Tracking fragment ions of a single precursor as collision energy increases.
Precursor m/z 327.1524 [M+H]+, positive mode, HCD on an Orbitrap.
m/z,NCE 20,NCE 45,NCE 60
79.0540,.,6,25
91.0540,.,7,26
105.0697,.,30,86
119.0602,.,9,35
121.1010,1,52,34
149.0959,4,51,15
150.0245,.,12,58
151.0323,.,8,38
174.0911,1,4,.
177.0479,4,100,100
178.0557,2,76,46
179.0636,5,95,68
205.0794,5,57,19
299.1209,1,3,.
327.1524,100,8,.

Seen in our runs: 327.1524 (C19H23N2OS+) tops the low-energy scan, 177.0479 (C9H9N2S+) tops the high-energy scan.
Q: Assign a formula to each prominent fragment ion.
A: 205.0794 C11H13N2S+; 179.0636 C9H11N2S+; 178.0557 C9H10N2S+; 177.0479 C9H9N2S+; 151.0323 C7H7N2S+; 150.0245 C7H6N2S+; 149.0959 C10H13O+; 121.1010 C9H13+
Q: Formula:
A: C19H22N2OS
Q: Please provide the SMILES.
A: CCn1c(SCCOc2ccc(C)c(C)c2)nc2ccccc21
